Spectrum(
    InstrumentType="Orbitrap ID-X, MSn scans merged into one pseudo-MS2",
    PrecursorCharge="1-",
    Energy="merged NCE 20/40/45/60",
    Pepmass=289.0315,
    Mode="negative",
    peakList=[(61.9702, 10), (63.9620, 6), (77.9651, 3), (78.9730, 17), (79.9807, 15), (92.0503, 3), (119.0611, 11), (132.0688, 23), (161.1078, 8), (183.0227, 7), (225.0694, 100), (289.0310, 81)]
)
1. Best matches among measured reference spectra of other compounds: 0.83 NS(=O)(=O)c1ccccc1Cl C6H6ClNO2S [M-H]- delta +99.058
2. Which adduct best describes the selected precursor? [M-H]-
3. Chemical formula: C10H14N2O4S2
4. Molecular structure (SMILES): NS(=O)(=O)c1ccc(N2CCCCS2(=O)=O)cc1
5. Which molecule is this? sultiame
